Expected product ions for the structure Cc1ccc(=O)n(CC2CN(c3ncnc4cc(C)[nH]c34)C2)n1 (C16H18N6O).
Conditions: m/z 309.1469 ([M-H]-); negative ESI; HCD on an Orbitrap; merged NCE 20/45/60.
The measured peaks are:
ProductMz  norm. int.
309.146    1.00
159.067    0.97
109.040    0.26
132.056    0.17
157.051    0.14
199.098    0.10
147.067    0.06
130.040    0.03
